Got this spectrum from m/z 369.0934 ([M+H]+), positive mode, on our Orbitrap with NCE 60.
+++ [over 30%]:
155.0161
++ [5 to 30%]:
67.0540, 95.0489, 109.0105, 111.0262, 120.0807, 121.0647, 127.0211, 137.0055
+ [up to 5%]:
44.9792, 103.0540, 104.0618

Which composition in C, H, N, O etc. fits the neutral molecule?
C16H20N2O4S2
Structure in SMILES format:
Cc1sc(C(=O)O)cc1CN(C)C(C)c1ccc(S(N)(=O)=O)cc1
